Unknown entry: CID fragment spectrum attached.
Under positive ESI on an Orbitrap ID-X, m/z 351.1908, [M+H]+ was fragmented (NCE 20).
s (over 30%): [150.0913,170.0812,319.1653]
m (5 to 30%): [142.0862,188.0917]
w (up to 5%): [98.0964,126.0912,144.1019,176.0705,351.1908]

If [M+H]+ is correct, the neutral compound is 351.1908 - 1.0073 = 350.1835 Da.
With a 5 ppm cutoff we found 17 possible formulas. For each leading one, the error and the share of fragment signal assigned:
C16H28F2N2O2S -1.2 ppm, 100%
C18H26N2O5 -1.9 ppm, 100%
C11H26N8O3S -3.8 ppm, 96%
Tied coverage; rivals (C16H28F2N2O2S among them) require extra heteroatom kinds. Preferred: C18H26N2O5, -1.9 ppm, RDBE 7.
Proposed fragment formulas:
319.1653 C17H23N2O4+, loss of methanol (CH4O)
170.0812 C8H12NO3+, loss of C10H15NO2
150.0913 C9H12NO+, loss of C9H15NO4
144.1019 C7H14NO2+, loss of C11H13NO3
142.0862 C7H12NO2+, loss of C11H15NO3
ID: COc1cccc(C(CNC(=O)N2CCC(C)(C(=O)O)CC2)OC)c1  FORMULA: C18H26N2O5
